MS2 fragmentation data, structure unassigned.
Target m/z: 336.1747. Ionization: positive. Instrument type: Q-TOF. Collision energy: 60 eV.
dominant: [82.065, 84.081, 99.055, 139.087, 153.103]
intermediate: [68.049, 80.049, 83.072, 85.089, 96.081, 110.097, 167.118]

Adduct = [M+H]+
Formula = C17H25N3O2S
Smiles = c1ccccc1S(=O)CCN1CCC(N2CCN(C)C2=O)CC1
